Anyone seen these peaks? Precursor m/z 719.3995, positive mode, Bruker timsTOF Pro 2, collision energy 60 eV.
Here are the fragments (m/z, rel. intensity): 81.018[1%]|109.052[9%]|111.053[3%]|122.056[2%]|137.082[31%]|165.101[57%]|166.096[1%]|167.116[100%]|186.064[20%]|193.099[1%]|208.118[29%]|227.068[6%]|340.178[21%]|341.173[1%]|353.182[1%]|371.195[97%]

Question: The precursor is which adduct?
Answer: [2M+Na]+
Question: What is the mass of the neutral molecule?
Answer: 348.2049
Question: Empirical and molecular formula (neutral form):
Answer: C19H28N2O4
Question: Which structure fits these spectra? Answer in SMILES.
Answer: CC=Cc1ccc(OCC(=O)N(C)CC(=O)NC(C)(C)C)c(OC)c1
